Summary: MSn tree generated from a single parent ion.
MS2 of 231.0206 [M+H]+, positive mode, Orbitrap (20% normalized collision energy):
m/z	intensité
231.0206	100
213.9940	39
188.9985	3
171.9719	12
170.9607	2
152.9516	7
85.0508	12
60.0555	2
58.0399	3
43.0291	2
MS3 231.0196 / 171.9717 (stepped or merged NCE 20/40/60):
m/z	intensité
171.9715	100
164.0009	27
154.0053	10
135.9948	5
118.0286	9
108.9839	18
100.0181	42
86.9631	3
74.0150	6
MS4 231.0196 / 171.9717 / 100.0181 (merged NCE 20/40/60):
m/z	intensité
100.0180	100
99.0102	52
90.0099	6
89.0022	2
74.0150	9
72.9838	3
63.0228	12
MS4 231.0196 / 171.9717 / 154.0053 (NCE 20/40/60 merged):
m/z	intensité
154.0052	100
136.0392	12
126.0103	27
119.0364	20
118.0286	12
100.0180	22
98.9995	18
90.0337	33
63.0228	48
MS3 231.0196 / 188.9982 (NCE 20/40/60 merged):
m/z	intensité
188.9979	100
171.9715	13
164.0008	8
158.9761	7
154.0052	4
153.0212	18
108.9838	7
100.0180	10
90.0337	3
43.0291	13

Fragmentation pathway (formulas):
C8H9Cl2N4+, minus CH5N3 gives C7H4Cl2N+, minus Cl2H2 gives C7H2N+
C8H9Cl2N4+, minus CH2N2 gives C7H7Cl2N2+
Q: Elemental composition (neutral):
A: C8H8Cl2N4
Q: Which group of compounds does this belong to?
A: Halobenzenes
Q: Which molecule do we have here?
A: guanabenz
Q: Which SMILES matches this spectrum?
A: NC(N)=NN=Cc1c(Cl)cccc1Cl
